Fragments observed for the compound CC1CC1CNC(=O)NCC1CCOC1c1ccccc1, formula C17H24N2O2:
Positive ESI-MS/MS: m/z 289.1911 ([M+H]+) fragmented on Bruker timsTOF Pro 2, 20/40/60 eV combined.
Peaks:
85.040: 227 (C3H5N2O+)
91.055: 189 (C7H7+)
115.055: 202 (C9H7+)
117.070: 106 (C9H9+)
127.055: 180 (C10H7+)
128.063: 999 (C10H8+)
129.102: 158 (C6H13N2O+)
131.086: 80 (C10H11+)
141.103: 905 (C7H13N2O+)
143.086: 650 (C11H11+)
161.097: 119 (C11H13O+)
289.192: 206 (C17H25N2O2+)
